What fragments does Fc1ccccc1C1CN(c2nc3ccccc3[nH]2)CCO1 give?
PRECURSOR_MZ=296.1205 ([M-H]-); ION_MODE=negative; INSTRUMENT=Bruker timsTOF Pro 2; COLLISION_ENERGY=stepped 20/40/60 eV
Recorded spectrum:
[131.0485, 20][C9H7O-] [132.0558, 16][C7H6N3-] [158.0721, 75][C9H8N3-] [172.0885, 25][C10H10N3-] [205.0766, 13] [232.0874, 24][C15H10N3-] [296.1203, 100][C17H15FN3O-].
CCS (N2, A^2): 184.7
